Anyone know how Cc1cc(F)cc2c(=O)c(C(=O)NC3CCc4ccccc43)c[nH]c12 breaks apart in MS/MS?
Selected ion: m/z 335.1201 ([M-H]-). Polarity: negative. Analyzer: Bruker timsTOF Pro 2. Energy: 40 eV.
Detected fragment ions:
147.049:0.04
175.044:0.12
176.052:1.00
201.048:0.05
219.058:0.15
335.121:0.39
Collision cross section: 183.7
